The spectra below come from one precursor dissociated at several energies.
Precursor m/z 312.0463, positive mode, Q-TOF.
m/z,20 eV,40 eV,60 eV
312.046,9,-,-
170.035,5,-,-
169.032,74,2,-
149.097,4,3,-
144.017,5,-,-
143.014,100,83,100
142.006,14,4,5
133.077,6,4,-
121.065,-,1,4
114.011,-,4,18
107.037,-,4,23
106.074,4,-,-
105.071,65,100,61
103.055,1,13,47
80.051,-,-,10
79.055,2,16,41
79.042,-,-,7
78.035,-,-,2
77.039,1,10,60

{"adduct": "[M+H]+", "fragments": "169.032 C8H9O2S+, 142.006 C6H5ClNO+, 114.011 C5H5ClN+, 107.037 C6H5NO+, 105.071 C8H9+, 103.055 C8H7+, 80.051 C5H6N+, 77.039 C6H5+", "formula": "C14H14ClNO3S", "smiles": "Cc1ccc(S(=O)(=O)Nc2c(O)cccc2Cl)cc1C"}
